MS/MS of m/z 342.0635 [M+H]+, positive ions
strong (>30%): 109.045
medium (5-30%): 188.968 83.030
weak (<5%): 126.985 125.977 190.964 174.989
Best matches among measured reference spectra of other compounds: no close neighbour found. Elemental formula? C15H16FNO3S2. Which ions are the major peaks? 188.968 C6H5O3S2+, 109.045 C7H6F+. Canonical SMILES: CCN(Cc1cccc(F)c1)C(=O)c1sccc1S(C)(=O)=O. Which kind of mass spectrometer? Bruker timsTOF Pro 2. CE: 40 eV. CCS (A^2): 169.8.
